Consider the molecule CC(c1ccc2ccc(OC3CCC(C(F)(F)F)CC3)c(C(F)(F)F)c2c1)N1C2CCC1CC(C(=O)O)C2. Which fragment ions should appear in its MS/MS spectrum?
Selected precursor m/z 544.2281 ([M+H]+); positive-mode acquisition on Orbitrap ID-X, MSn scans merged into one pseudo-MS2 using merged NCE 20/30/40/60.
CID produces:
55.054 411 C4H7+
67.054 336 C5H7+
68.049 94 C4H6N+
95.085 869 C7H11+
110.096 306 C7H12N+
138.091 331 C8H12NO+
152.062 136
156.102 999 C8H14NO2+
170.053 147
171.061 265
219.062 126 C13H9F2O+
239.068 134 C13H10F3O+
